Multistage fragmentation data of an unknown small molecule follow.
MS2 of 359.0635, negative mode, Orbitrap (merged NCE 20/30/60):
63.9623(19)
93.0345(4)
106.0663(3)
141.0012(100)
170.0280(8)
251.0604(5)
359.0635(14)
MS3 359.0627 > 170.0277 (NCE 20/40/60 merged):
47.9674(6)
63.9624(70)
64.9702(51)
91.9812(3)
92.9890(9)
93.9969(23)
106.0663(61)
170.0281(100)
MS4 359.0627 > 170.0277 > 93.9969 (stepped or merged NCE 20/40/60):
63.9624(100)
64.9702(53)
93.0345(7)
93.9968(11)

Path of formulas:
C13H13F2N4O4S- -(C6H5F2N3O2)-> C7H8NO2S- -(C6H4)-> CH4NO2S-
Adduct: [M-H]-
Formula: C13H14F2N4O4S
Smiles: c1cc(S(=O)(=O)N(C)Cc2ncnn2CC(F)F)ccc1C(=O)O
